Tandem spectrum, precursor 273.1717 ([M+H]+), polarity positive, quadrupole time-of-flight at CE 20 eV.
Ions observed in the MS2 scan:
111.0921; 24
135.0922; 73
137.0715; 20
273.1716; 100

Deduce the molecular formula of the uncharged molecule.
C15H20N4O
Proposed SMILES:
CCN(Cc1ccncc1)C(=O)c1c(C)nn(C)c1C
